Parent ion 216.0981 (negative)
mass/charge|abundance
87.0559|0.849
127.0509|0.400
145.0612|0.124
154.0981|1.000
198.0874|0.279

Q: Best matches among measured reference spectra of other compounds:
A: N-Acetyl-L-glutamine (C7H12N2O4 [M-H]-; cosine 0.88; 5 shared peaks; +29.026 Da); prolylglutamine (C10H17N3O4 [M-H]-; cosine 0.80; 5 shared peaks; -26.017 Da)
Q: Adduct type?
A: [M-H]-
Q: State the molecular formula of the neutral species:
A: C8H15N3O4
Q: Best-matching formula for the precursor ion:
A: C8H14N3O4-
Q: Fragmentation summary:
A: 198.0874 C8H12N3O3-; 154.0981 C7H12N3O-; 145.0612 C5H9N2O3-; 127.0509 C5H7N2O2-; 87.0559 C3H7N2O-
Q: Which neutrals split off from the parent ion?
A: H2O (water) to 198.0874; C5H7NO3 (pyroglutamic acid) to 87.0559
Q: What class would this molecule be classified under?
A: Organic acids and derivatives > Carboxylic acids and derivatives > Amino acids, peptides, and analogues
Q: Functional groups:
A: carboxylic acid, amide, primary amine
Q: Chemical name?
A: l-Alanyl-l-glutamine
Q: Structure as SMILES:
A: CC(N)C(=O)NC(CCC(N)=O)C(=O)O
Q: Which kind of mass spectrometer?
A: Orbitrap ID-X
Q: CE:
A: NCE 30
